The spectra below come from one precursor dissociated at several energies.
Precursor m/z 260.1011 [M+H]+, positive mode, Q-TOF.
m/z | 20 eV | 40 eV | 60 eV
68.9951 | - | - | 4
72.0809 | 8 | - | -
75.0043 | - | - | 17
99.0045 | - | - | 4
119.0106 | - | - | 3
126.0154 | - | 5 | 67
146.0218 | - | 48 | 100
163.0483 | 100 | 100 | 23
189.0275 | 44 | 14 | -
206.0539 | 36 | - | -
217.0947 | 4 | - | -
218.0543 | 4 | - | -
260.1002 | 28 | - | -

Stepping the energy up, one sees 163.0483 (C6H6F3N2+) lose its lead to 146.0218 (C6H3F3N+).
FORMULA: C11H12F3N3O
SMILES: O=C(NCC1CC1)Nc1cc(C(F)(F)F)ccn1
NAME: 3-(cyclopropylmethyl)-1-[4-(trifluoromethyl)pyridin-2-yl]urea
